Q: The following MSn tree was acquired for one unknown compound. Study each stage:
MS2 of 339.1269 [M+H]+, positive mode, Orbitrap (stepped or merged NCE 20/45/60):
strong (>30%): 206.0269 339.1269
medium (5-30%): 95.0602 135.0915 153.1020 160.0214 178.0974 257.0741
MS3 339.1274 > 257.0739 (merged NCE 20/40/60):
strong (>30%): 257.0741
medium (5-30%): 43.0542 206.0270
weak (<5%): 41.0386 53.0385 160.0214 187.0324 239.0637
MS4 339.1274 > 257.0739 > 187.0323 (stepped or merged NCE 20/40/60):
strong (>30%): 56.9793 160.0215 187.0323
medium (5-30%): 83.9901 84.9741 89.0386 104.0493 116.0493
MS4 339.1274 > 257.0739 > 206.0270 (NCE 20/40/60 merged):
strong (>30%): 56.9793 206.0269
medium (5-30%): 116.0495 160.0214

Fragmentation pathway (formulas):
C18H19N4OS+ -(C4H6N2)-> C14H13N2OS+ -(C4H6O)-> C10H7N2S+
- Neutral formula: C18H18N4OS
- Translate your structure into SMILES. Cc1cnn(CC2CN(C(=O)c3csc(-c4ccccc4)n3)C2)c1
- Identified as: 4-{3-[(4-methyl-1H-pyrazol-1-yl)methyl]azetidine-1-carbonyl}-2-phenyl-1,3-thiazole
